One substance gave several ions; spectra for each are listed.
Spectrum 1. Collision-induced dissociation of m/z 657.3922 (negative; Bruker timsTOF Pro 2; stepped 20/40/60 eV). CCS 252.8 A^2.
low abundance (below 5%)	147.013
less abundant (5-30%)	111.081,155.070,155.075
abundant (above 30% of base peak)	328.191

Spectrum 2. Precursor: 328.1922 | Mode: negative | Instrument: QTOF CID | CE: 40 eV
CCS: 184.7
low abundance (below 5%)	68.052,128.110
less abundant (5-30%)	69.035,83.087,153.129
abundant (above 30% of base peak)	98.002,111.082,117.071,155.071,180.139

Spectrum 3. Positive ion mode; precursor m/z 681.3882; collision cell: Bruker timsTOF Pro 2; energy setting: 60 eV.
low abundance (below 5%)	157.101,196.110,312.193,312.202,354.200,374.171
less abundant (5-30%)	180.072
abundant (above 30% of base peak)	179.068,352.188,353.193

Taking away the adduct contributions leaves 329.1997 from 657.3922 as [2M-H]-, 329.1995 from 328.1922 as [M-H]-, 329.1995 from 681.3882 as [2M+Na]+.
FORMULA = C20H27NO3
FRAGMENTS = from the [2M-H]- precursor, 328.191 C20H26NO3-; 155.075 C11H9N-; 155.070 C8H11O3-; 111.081 C7H11O-
SMILES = CC(C)CC(CC(=O)O)C(=O)N1CC2CC(c3ccccc3)C2C1
